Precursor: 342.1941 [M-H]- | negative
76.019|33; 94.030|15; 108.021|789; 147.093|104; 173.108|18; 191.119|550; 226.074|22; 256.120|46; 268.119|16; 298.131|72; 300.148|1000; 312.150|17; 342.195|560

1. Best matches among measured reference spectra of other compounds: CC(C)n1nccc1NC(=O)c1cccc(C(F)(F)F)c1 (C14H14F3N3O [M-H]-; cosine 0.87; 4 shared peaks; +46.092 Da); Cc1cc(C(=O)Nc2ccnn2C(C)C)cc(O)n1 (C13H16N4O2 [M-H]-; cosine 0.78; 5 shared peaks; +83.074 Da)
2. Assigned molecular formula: C18H25N5O2
3. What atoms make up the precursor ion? C18H24N5O2-
4. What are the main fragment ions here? 300.148 C15H18N5O2-; 298.131 C15H16N5O2-; 191.119 C11H15N2O-; 147.093 C9H11N2-; 108.021 C4H2N3O-
5. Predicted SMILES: c1(NC(=O)c2ccc(N3CC(C)OC(C)C3)nc2)ccnn1C(C)C
6. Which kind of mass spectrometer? Bruker timsTOF Pro 2
7. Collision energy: 40 eV
8. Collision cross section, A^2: 197.7
